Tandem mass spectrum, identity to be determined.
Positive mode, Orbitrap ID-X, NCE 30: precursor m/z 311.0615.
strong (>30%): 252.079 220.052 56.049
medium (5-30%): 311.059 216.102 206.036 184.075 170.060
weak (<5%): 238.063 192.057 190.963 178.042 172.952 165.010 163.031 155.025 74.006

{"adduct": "[M+H]+", "formula": "C14H15ClN2O2S", "smiles": "COC(=O)C1=C(C)N(C)C(=S)NC1c1ccccc1Cl"}
